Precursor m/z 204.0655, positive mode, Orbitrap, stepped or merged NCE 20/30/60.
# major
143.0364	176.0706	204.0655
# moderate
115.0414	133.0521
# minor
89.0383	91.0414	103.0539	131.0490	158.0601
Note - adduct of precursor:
[M+H]+
Which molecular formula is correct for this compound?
C11H9NO3
Please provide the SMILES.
COc1nc(C(=O)O)cc2ccccc12
